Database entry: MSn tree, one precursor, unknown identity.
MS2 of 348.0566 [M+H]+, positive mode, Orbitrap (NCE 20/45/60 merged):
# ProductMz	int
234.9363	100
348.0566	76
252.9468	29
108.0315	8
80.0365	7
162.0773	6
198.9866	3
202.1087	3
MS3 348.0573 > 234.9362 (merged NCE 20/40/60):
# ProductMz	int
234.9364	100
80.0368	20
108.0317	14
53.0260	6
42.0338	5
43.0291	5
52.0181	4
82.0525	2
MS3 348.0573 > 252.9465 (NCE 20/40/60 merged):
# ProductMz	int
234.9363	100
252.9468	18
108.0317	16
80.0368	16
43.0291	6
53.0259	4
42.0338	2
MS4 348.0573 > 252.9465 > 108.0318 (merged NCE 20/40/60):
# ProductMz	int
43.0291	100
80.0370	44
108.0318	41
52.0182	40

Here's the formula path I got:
C12H19IN3O+ -(C7H15N)-> C5H4IN2O+
Formula: C12H18IN3O
Smiles: CC1CC(C)CN(C(=O)c2nn(C)cc2I)C1
Name: 1-[(4-iodo-1-methyl-1H-pyrazol-3-yl)carbonyl]-3,5-dimethylpiperidine
